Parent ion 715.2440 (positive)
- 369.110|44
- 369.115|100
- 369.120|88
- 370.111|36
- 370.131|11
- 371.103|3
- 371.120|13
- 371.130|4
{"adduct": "[2M+Na]+", "neutral_mass": "346.1264", "formula": "C17H19FN4OS", "instrument": "Bruker timsTOF Pro 2", "collision_energy": "20 eV", "ccs": "254.7"}
